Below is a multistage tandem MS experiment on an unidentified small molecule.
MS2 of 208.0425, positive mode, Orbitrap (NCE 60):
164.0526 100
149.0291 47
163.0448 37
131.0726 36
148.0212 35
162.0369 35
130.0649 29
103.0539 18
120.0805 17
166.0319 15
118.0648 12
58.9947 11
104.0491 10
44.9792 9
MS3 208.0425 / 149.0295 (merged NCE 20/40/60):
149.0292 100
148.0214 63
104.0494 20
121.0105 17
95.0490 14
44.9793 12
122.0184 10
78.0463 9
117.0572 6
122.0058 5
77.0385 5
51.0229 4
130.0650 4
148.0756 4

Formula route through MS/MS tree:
C10H10NO2S+, minus C2H3O2 gives C8H7NS+
ADDUCT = [M+H]+
FORMULA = C10H9NO2S
SMILES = Cc1ccc2c(C)c(C(=O)O)sc2n1
